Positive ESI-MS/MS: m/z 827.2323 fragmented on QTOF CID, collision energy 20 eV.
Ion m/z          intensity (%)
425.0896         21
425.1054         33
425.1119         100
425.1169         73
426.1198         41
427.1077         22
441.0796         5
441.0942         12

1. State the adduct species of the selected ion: [2M+Na]+
2. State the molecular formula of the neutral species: C18H21F3N2O3S
